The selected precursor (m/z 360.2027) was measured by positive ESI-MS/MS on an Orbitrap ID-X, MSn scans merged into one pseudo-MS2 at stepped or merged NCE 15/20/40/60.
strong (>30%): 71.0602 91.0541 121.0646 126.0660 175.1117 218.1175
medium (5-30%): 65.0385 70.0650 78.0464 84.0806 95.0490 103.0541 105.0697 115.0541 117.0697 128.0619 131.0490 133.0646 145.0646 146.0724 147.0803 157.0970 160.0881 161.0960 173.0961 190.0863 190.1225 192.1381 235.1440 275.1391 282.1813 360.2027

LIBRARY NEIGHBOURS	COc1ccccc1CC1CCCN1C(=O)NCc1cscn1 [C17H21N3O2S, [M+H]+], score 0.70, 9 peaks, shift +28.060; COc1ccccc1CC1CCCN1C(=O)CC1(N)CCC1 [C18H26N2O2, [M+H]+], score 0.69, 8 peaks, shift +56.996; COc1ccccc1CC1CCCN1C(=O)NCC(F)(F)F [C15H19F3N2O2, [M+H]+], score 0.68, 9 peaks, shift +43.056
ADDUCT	[M+H]+
FORMULA	C18H25N5O3
FRAGMENTS	218.1175 C13H16NO2+; 175.1117 C12H15O+; 121.0646 C8H9O+; 91.0541 C7H7+; 71.0602 C3H7N2+
DIAGNOSTIC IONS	91.0541 = benzyl/tropylium
GROUPS	methoxy; urea; benzene ring; piperidine
SMILES	o1nc(N(C)C)nc1CNC(=O)N1CCC(c2cccc(OC)c2)CC1
